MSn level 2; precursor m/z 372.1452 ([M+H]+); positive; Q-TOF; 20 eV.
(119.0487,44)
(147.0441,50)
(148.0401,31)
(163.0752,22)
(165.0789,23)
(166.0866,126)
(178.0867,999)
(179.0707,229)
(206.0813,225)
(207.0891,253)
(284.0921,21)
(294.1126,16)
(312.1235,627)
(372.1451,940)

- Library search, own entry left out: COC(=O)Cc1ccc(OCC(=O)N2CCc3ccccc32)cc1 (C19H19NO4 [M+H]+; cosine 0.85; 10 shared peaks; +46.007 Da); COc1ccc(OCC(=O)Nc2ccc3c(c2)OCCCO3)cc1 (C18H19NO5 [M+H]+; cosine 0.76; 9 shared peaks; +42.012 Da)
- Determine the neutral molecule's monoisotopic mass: 371.1369
- Based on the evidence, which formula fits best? C20H21NO6
- Top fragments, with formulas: 312.1235 C18H18NO4+; 207.0891 C11H13NO3+; 178.0867 C10H12NO2+
- Annotation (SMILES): COC(=O)Cc1ccc(OCC(=O)Nc2ccc3c(c2)OCCCO3)cc1
